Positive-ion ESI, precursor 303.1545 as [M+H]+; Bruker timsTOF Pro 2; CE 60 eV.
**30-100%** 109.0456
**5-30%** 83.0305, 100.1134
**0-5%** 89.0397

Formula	C14H23FN2O2S
Fragments	109.0456 C7H6F+, 100.1134 C6H14N+
Diagnostic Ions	109.0456 = fluorobenzyl
Smiles	CCN(CC)C(C)CNS(=O)(=O)Cc1ccc(F)cc1
Name	N-[2-(diethylamino)propyl]-1-(4-fluorophenyl)methanesulfonamide
